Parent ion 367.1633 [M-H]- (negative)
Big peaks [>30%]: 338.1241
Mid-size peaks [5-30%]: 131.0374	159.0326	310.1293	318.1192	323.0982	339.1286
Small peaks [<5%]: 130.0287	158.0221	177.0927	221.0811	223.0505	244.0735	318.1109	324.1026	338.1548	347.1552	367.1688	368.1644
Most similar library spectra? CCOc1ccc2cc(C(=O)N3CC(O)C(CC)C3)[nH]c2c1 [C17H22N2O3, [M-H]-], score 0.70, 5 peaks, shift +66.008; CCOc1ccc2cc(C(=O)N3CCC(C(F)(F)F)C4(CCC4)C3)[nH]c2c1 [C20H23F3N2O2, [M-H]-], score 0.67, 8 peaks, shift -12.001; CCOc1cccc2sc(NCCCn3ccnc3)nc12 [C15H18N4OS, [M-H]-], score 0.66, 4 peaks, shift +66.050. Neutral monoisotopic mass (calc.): 368.1712. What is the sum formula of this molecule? C19H23F3N2O2. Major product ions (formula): 338.1241 C17H17F3N2O2-, 318.1192 C17H16F2N2O2-, 131.0374 C8H5NO-. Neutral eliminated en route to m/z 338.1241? C2H5. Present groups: amide, benzene ring, indole, piperidine, trifluoromethyl. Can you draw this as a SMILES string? C(F)(F)(F)C1CCN(C(=O)c2cc3ccc(OCC)cc3[nH]2)CC1(C)C. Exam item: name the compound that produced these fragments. 2-[3,3-dimethyl-4-(trifluoromethyl)piperidine-1-carbonyl]-6-ethoxy-1H-indole. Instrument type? Bruker timsTOF Pro 2. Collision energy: 40 eV. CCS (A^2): 197.8.
